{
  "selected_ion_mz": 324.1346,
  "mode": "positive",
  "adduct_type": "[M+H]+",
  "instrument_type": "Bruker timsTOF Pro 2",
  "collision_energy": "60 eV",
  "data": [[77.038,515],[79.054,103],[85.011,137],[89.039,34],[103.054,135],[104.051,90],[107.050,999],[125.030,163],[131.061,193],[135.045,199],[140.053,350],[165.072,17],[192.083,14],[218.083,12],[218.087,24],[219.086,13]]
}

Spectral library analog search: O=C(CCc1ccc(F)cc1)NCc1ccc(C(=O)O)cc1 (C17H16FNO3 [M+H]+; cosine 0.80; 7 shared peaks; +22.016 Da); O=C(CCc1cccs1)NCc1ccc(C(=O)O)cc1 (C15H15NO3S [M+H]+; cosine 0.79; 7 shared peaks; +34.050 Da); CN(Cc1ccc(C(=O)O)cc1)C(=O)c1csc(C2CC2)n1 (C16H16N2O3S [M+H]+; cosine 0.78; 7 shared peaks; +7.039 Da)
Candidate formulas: C9H19FN7O3P (+0.7 ppm), C18H17N3O3 (+1.0 ppm), C11H17N9OS (-1.1 ppm), C16H22NO4P (-4.1 ppm), C13H17F4N3O2 (+5.1 ppm); 44 CHNOPSFCl formulas within 10 ppm
Neutral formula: C18H17N3O3
Parent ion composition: C18H18N3O3+
The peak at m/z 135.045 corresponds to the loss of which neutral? C10H11N3O
Are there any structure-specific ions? 77.038 = phenyl
SMILES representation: CN(Cc1ccc(C(=O)O)cc1)C(=O)Cn1ncc2ccccc21
Q: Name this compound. 4-{[2-(1H-indazol-1-yl)-N-methylacetamido]methyl}benzoic acid
